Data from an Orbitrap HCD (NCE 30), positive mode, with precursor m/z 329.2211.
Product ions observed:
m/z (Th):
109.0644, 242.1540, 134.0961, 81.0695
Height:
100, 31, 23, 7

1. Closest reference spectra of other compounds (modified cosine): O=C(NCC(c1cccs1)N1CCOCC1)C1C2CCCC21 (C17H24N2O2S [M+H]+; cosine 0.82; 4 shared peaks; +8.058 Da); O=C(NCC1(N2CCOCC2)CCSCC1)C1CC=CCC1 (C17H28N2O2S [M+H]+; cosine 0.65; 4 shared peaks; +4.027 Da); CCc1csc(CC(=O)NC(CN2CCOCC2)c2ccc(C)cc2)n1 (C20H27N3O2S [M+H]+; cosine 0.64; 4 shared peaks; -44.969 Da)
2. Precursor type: [M+H]+
3. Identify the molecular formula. C20H28N2O2
4. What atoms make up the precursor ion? C20H29N2O2+
5. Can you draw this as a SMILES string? Cc1cccc(C(CNC(=O)C2C3CCCC32)N2CCOCC2)c1
